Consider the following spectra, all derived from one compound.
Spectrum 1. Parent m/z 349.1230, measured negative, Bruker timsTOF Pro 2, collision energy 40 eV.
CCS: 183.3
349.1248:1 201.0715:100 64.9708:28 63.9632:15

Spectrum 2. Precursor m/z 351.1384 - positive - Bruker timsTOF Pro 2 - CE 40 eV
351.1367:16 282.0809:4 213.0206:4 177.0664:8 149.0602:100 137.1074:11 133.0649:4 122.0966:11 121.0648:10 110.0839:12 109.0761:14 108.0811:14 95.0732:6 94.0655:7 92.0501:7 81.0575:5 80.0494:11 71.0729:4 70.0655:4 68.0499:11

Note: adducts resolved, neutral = 350.1303 from 349.1230 as [M-H]-, 350.1311 from 351.1384 as [M+H]+.
Formula	C17H22N2O4S
Fragments	from the [M+H]+ precursor, 149.0602 C9H9O2+; 110.0839 C6H10N2+; 109.0761 C6H9N2+; 108.0811 C7H10N+; 80.0494 C5H6N+
Smiles	C(=O)(O)c1cc(C)c(C)c(S(=O)(=O)N2CCC(N3CC=CC3)C2)c1
